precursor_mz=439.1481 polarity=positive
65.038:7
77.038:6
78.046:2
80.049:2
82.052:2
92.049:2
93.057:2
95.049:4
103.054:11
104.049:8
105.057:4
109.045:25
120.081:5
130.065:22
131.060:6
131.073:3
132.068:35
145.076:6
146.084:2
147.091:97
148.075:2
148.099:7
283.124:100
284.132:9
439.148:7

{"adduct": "[M+H]+", "neutral_mass": "438.1413", "formula": "C24H23FN2O3S", "fragments": "283.124 C17H16FN2O+; 148.099 C9H12N2+; 147.091 C9H11N2+; 130.065 C9H8N+; 109.045 C7H6F+; 104.049 C7H6N+; 103.054 C8H7+; 77.038 C6H5+", "groups": "amide; aniline nitrogen; sulfonamide; benzene ring; aryl fluoride", "smiles": "Cc1ccc(S(=O)(=O)N2CCCc3cc(NC(=O)Cc4ccc(F)cc4)ccc32)cc1", "instrument": "Orbitrap ID-X, MSn scans merged into one pseudo-MS2", "collision_energy": "stepped or merged NCE 20/30/40/60"}
